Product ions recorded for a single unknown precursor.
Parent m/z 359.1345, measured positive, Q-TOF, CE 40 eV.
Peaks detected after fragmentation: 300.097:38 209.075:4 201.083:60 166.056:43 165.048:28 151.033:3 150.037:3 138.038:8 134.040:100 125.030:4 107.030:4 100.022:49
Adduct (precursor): [M+H]+
Anyone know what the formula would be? C18H19FN4OS
What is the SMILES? CC(=O)NC1(c2nc(C)cs2)CCN(Cc2cc(C#N)ccc2F)C1
